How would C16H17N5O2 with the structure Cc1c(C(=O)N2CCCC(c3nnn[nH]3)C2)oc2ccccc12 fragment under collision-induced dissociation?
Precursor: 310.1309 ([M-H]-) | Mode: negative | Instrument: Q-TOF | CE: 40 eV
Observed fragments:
131.0498 (100)(C9H7O-) 103.0556 (71)(C8H7-) 143.0503 (32)(C10H7O-) 196.0405 (16) 159.0446 (12)(C10H7O2-) 117.0336 (11)(C8H5O-) 134.0607 (10) 133.0652 (8)(C9H9O-) 239.0945 (6) 310.1313 (5)(C16H16N5O2-) 93.0344 (5)(C6H5O-) 282.1256 (4)
Collision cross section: 178.0
